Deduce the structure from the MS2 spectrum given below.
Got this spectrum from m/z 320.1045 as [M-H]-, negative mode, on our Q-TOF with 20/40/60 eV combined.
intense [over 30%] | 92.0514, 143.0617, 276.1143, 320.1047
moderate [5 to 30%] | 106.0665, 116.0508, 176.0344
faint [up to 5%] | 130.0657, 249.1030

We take [M-H]-, so the intact neutral weighs 320.1045 + 1.0073 = 321.1118 Da.
Of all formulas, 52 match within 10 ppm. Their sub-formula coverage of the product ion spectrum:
C18H15N3O3 +1.4 ppm, 100%
C15H16FN3O4 -2.2 ppm, 100%
C12H16N7O2P +4.6 ppm, 100%
C13H15F4N3O2 +5.4 ppm, 100%
C11H12FN9O2 +6.2 ppm, 100%
Parsimony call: C18H15N3O3 (+1.4 ppm, RDBE 13) beats C15H16FN3O4, which covers the fragments equally but needs more heteroatom kinds.
Fragment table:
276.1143 C17H14N3O-, loss of carbon dioxide (CO2)
176.0344 C9H6NO3-, loss of C9H8N2
143.0617 C9H7N2-, loss of C9H7NO3
116.0508 C8H6N-, loss of C10H8N2O3
106.0665 C7H8N-, loss of C11H6N2O3
92.0514 C6H6N-, loss of C12H8N2O3
Candidate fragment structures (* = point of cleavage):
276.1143 *c1ccc(C)c(NC(=O)c2cnn(-c3ccccc3)c2)c1
176.0344 *C(=O)Nc1cc(C(=O)O)ccc1C
143.0617 *c1cnn(-c2ccccc2)c1
106.0665 *Nc1cc(*)ccc1C
Annotation: Cc1ccc(C(=O)O)cc1NC(=O)c1cnn(-c2ccccc2)c1, C18H15N3O3
